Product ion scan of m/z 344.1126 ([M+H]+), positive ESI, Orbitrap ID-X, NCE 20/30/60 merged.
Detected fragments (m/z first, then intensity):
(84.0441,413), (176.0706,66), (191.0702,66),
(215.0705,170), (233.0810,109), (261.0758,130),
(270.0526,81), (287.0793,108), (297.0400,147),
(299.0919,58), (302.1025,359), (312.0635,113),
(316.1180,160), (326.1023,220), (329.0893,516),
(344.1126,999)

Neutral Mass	343.1056
Precursor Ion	C18H18NO6+
Fragments	329.0893 C17H15NO6+; 326.1023 C18H16NO5+; 302.1025 C16H16NO5+; 215.0705 C13H11O3+; 84.0441 C4H6NO+
Neutral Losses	CH3 (a methyl radical) to 329.0893; H2O (water) to 326.1023
Formula	C18H17NO6
Rdbe	11
Class	Benzene and substituted derivatives
Np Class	Polyketides; Aromatic polyketides; Usnic acid and derivatives
Groups	ketone, phenol, benzene ring
Smiles	CC(=O)c1c(O)c(C)c(O)c2c1OC1=CC(=O)C(=C(C)N)C(=O)C12C
Name	Usenamine A
